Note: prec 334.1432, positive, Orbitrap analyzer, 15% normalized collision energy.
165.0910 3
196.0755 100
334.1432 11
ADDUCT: [M+H]+
CANDIDATE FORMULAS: C8H22Cl2FN9 (0.0 ppm), C9H19F4N7S (+0.1 ppm), C11H17F2N7O3 (-0.5 ppm), C21H19NO3 (-1.7 ppm), C12H21FN5O3P (-2.0 ppm); 28 CHNOPSFCl formulas within 5 ppm
FORMULA: C21H19NO3
GROUPS: lactam, methoxy, benzene ring
SMILES: COc1ccc(C2CC(=O)Nc3ccc4ccccc4c32)c(OC)c1
